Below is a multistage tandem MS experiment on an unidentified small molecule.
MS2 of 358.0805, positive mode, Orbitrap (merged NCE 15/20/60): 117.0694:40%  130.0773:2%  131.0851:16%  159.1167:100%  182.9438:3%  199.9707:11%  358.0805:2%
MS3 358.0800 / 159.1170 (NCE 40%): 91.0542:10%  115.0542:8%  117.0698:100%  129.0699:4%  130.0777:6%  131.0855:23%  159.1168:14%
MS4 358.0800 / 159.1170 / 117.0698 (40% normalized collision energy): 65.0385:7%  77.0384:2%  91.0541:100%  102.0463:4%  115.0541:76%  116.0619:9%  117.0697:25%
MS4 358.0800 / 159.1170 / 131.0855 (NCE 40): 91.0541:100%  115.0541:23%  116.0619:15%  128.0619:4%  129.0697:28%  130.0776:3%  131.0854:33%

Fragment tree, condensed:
C19H21BrNO+, minus C7H6BrNO gives C12H15+, minus C3H6 gives C9H9+
C19H21BrNO+, minus C7H6BrNO gives C12H15+, minus C2H4 gives C10H11+
Ion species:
[M+H]+
Identify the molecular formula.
C19H20BrNO
Molecular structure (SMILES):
CC(NC(=O)c1ccc(Br)cc1)c1ccc2c(c1)CCCC2
